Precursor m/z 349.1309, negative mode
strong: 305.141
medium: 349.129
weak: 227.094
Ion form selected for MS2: [M-H]-
Calculate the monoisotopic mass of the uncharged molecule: 350.1379
Formula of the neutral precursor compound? C19H18N4O3
Parent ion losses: CO2 (carbon dioxide) to 305.141
Ring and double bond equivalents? 13
What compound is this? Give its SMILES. CC(C)n1ncc2cc(NC(=O)C3Cc4ccccc4C(=O)O3)cnc21
Instrument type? Bruker timsTOF Pro 2
Which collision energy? 20 eV
Collision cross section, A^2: 212.6
